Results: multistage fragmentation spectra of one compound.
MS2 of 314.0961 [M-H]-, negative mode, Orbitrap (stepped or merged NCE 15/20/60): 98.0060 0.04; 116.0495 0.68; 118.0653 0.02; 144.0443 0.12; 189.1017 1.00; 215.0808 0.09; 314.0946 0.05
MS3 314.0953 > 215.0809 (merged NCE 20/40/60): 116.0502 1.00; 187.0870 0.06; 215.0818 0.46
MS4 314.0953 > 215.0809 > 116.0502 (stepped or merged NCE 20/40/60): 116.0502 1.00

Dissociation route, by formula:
C16H16N3O2S- -(C4H5NS)-> C12H11N2O2- -(C4H5NO2)-> C8H6N-
What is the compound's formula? C16H17N3O2S
Proposed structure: CCNC(=O)C1Cc2ccccc2N1C(=O)Nc1cccs1
